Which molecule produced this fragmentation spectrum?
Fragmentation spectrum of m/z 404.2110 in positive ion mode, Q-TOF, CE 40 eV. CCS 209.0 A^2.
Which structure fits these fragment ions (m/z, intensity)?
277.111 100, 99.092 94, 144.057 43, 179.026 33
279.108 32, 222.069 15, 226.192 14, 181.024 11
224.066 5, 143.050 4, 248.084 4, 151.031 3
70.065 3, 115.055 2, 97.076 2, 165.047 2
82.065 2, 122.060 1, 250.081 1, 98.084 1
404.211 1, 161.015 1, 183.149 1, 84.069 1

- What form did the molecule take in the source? [M+H]+
- Interpreted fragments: 277.111 C15H18ClN2O+, 179.026 C10H8ClO+, 99.092 C5H11N2+
- From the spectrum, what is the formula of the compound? C22H30ClN3O2
- Sum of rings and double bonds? 9
- Predicted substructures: amide; tertiary amine; benzene ring; piperazine; aryl chloride
- Deduced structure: C1CCCCN(C(=O)CN2CCN(C(=O)C3CC3c3cccc(Cl)c3)CC2)C1
